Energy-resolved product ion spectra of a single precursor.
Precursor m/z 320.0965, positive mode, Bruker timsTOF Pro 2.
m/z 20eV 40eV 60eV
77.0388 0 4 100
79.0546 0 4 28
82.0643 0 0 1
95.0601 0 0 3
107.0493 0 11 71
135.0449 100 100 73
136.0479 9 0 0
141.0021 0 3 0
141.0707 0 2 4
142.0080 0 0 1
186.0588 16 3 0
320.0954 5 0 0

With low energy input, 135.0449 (C8H7O2+) is the prominent product ion; with high energy input, 77.0388 (C6H5+) is.
Adduct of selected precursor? [M+H]+. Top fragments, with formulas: 186.0588 C8H12NO2S+, 135.0449 C8H7O2+, 107.0493 C7H7O+, 79.0546 C6H7+, 77.0388 C6H5+. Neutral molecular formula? C16H17NO4S. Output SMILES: Cc1ccc(C(=O)NCCS(=O)(=O)c2ccccc2)c(O)c1.
